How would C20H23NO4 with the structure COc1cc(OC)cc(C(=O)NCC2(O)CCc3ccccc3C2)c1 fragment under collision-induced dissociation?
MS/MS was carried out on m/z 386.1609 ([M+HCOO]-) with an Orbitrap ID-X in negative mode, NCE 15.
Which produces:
mz=44.998, I=719 | mz=318.018, I=95 | mz=322.145, I=182, ion=C20H20NO3- | mz=340.156, I=1000, ion=C20H22NO4- | mz=386.162, I=22
